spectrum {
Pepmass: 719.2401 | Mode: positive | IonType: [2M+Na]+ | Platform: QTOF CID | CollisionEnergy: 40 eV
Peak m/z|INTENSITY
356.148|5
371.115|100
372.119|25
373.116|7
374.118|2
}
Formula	C16H20N4O3S
Fragments	371.115 C16H20N4NaO3S+
